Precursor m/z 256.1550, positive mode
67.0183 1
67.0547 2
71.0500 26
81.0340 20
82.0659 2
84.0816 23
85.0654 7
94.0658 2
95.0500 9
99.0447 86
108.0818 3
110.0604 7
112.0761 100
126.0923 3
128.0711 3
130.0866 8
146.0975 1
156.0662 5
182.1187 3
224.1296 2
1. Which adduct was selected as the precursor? [M+H]+
2. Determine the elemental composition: C13H21NO4
3. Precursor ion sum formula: C13H22NO4+
4. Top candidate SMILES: COC1(CC(=O)N(C)C2CC(C(=O)O)C2)CCC1
5. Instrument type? Bruker timsTOF Pro 2
6. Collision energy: 40 eV
7. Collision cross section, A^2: 160.8
